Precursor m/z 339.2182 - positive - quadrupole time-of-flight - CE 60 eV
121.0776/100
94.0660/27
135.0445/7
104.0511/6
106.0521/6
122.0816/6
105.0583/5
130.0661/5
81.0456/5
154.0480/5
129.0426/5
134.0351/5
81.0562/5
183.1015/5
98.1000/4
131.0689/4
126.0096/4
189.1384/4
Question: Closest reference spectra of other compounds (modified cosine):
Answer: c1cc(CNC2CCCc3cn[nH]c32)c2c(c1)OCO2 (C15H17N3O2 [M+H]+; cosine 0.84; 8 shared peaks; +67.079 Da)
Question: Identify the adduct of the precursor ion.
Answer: [M+H]+
Question: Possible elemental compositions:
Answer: C20H26N4O (+0.8 ppm), C18H31N2O2P (-4.1 ppm), C10H27FN10S (-4.6 ppm), C15H32FN2O3P (-7.5 ppm); 25 CHNOPSFCl formulas within 10 ppm
Question: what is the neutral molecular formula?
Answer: C20H26N4O
Question: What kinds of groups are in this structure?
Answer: amide, pyridine, pyrazole
Question: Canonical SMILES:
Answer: O=C(CCc1cccnc1)NC1CCCc2cn(C3CCCC3)nc21
Question: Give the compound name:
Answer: N-(2-cyclopentyl-4,5,6,7-tetrahydro-2H-indazol-7-yl)-3-(pyridin-3-yl)propanamide
